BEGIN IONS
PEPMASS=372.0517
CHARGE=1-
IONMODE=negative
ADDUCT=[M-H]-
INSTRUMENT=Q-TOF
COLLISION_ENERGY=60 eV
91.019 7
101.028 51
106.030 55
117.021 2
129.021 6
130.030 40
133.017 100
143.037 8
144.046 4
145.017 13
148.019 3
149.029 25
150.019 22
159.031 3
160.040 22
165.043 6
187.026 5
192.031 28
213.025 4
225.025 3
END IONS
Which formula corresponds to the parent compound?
C16H14F3NO4S
Tentative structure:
FC(F)(F)COc1cc(C(=O)OC)ccc1NC(=O)Cc1ccsc1
